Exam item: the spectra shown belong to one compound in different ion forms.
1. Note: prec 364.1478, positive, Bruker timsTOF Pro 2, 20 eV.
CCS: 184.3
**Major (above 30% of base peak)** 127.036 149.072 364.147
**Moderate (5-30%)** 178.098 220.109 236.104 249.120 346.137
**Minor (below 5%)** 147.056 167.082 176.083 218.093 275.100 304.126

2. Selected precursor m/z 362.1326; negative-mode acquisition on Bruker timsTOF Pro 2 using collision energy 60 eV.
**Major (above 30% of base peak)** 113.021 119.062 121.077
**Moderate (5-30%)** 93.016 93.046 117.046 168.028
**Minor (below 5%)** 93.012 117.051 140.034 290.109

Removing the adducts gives 363.1405 from 364.1478 as [M+H]+, 363.1399 from 362.1326 as [M-H]-.
Q: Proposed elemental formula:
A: C18H19F2N3O3
Q: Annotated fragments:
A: from the [M+H]+ precursor, 346.137 C18H18F2N3O2+, 304.126 C16H16F2N3O+, 236.104 C11H14N3O3+, 127.036 C7H5F2+
Q: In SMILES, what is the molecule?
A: O=C(O)CCN(Cc1ccc(F)c(F)c1)C(=O)c1n[nH]c2c1CCCC2
